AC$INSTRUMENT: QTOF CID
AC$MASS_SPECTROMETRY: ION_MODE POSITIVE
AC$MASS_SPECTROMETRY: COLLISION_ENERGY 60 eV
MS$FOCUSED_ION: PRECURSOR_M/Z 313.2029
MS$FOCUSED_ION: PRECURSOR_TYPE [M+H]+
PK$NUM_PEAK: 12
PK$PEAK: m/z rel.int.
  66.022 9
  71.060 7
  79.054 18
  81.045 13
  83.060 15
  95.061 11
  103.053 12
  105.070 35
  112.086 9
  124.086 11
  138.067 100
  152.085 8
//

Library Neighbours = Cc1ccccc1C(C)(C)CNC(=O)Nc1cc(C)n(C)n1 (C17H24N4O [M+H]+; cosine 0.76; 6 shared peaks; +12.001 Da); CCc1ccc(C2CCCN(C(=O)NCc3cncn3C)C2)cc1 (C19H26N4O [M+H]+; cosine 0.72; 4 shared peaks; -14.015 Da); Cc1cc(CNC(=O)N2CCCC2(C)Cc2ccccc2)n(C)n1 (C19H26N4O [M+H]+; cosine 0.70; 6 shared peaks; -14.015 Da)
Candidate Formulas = C18H24N4O (+2.0 ppm), C14H30ClFN2O2 (-7.6 ppm), C12H29ClN4O3 (+9.0 ppm); 20 CHNOPSFCl formulas within 10 ppm
Formula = C18H24N4O
Fragments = 105.070 C8H9+; 103.053 C8H7+
Groups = secondary amine, pyridine, morpholine
Smiles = C1CN(c2ncccc2CNC(C)c2ccncc2C)CCO1
